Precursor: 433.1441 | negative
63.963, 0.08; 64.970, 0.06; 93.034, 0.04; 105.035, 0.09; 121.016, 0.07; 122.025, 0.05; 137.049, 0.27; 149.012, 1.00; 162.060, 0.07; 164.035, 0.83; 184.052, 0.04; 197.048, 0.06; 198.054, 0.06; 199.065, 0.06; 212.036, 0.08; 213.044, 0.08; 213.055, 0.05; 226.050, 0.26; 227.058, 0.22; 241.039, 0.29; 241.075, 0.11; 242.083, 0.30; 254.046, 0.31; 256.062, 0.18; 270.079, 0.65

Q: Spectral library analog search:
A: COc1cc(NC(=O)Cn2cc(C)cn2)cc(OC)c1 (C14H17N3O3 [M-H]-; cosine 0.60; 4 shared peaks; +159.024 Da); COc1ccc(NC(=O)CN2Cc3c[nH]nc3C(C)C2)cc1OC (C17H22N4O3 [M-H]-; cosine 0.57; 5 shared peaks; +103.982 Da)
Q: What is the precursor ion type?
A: [M-H]-
Q: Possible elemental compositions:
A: C21H26N2O6S (+0.5 ppm), C11H24F6N6O3S (-4.8 ppm), C19H28F6S2 (-5.3 ppm), C27H19FN4O (-6.7 ppm); 214 CHNOPSFCl formulas within 10 ppm
Q: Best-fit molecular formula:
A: C21H26N2O6S
Q: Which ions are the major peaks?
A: 270.079 C15H12NO4-; 254.046 C14H8NO4-; 164.035 C8H6NO3-
Q: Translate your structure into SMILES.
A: O(C)c1cc(O)cc(NC(=O)c2ccc(OC)c(S(=O)(=O)N3CCCCC3C)c2)c1
Q: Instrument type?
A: Bruker timsTOF Pro 2
Q: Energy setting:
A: 60 eV
Q: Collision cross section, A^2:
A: 207.6
